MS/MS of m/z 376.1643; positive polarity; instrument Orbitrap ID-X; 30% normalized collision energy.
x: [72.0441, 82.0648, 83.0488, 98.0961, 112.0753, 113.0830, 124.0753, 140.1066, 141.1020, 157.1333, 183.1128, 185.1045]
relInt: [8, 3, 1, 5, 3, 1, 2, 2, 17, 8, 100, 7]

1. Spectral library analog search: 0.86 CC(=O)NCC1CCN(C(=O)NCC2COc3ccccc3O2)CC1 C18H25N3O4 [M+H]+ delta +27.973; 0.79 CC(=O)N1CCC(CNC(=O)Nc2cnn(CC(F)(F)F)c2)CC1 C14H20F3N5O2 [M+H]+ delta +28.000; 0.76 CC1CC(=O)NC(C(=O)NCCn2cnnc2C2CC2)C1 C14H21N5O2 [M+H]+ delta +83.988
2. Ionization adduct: [M+H]+
3. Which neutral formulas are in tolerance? C17H21F4N3O2 (+0.1 ppm), C18H17N9O (+3.8 ppm), C19H31Cl2NS (+4.3 ppm), C15H26F4NO3P (-4.3 ppm), C16H26ClF4NO2 (-4.8 ppm); 43 CHNOPSFCl formulas within 5 ppm
4. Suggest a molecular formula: C17H21F4N3O2
5. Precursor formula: C17H22F4N3O2+
6. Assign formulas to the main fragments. 183.1128 C9H15N2O2+, 157.1333 C8H17N2O+, 141.1020 C7H13N2O+
7. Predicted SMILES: C(C)(=O)NCC1CCN(C(=O)NCc2ccc(F)cc2C(F)(F)F)CC1
